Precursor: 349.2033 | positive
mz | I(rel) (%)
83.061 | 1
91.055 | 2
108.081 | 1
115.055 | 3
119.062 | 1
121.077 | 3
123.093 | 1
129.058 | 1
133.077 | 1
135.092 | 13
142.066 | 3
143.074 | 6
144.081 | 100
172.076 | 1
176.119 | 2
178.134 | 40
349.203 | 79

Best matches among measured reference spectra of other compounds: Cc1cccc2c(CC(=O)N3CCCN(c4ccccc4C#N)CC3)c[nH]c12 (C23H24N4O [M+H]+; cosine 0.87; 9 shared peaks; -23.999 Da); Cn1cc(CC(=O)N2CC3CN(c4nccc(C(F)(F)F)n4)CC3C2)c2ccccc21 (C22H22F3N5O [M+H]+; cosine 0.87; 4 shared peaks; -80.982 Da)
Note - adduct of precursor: [M+H]+
Formula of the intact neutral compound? C21H24N4O
Identify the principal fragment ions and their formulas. 178.134 C10H16N3+, 144.081 C10H10N+, 143.074 C10H9N+, 135.092 C8H11N2+
SMILES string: Cc1ccncc1N1CCN(C(=O)Cc2c[nH]c3c(C)cccc23)CC1
Name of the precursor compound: 2-(7-methyl-1H-indol-3-yl)-1-[4-(4-methylpyridin-3-yl)piperazin-1-yl]ethan-1-one
MS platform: Bruker timsTOF Pro 2
Energy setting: stepped 20/40/60 eV
